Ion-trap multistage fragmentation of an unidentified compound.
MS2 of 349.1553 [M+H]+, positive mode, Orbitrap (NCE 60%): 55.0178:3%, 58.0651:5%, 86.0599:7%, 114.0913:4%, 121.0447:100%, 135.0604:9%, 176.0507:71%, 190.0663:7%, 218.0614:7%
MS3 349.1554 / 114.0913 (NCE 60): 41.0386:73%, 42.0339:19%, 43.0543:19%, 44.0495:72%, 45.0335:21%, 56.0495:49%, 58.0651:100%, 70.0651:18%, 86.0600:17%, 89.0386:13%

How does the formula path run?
C18H22FN2O4+, minus C12H10FNO3 gives C6H12NO+
What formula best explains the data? C18H21FN2O4
Deduced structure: C1COCC(CCO)N1C(=O)CCc1ncc(-c2ccccc2F)o1
